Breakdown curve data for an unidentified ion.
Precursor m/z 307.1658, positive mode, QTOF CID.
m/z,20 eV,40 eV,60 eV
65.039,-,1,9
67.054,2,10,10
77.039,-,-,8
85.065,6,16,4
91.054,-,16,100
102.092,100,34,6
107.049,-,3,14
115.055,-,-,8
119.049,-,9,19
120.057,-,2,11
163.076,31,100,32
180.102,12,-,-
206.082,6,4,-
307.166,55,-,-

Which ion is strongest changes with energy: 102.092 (C5H12NO+) at the low end, 91.054 (C7H7+) at the high end.
- Which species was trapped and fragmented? [M+H]+
- Write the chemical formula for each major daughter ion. 180.102 C10H14NO2+; 163.076 C10H11O2+; 120.057 C8H8O+; 119.049 C8H7O+; 107.049 C7H7O+; 102.092 C5H12NO+; 91.054 C7H7+; 85.065 C5H9O+
- Formula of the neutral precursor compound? C16H22N2O4
- Best-matching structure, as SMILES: O=C(NCCc1ccc2c(c1)OCCO2)NCC1CCOC1
- Compound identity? 1-[2-(2,3-dihydro-1,4-benzodioxin-6-yl)ethyl]-3-[(oxolan-3-yl)methyl]urea
